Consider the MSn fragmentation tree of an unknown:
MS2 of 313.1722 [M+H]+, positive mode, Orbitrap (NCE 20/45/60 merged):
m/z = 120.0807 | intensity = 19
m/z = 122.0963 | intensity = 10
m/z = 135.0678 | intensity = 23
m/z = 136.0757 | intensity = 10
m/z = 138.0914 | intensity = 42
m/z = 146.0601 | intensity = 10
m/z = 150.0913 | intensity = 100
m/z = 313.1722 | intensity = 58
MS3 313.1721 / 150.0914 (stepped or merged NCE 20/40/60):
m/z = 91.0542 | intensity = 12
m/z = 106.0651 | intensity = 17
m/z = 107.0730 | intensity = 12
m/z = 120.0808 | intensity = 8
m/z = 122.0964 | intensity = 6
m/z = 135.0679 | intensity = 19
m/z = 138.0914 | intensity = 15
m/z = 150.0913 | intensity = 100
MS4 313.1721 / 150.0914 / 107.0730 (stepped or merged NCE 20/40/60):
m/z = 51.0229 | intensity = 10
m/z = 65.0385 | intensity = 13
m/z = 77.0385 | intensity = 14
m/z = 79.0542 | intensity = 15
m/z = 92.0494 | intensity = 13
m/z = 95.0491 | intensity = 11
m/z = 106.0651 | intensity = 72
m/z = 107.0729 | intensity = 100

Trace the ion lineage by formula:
C16H23F2N2O2+, minus C7H11F2NO gives C9H12NO+, minus C2H3O gives C7H9N+
Elemental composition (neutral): C16H22F2N2O2. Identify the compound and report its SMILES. COc1nc(C)cc(C)c1CNC(=O)C1CCC(F)(F)CC1.
